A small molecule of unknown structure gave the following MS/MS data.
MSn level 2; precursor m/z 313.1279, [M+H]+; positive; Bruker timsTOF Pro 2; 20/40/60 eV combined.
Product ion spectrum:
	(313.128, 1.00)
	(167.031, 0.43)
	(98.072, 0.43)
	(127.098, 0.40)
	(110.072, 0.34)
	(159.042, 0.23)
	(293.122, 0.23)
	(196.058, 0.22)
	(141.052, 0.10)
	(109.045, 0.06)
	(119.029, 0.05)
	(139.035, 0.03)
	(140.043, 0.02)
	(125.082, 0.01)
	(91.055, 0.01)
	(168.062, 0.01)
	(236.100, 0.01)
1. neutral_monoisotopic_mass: 312.1198
2. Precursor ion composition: C14H16F3N4O+
3. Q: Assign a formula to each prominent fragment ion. 167.031 C9H5F2O+, 127.098 C5H11N4+, 98.072 C4H8N3+
4. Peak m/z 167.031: C9H5F2O+
5. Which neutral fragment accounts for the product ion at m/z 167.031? C5H11FN4
6. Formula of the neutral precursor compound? C14H15F3N4O
7. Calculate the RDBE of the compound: 8
8. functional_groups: amide; benzene ring; trifluoromethyl
9. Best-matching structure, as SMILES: Cc1nnc(CNC(=O)Cc2cccc(C(F)(F)F)c2)n1C
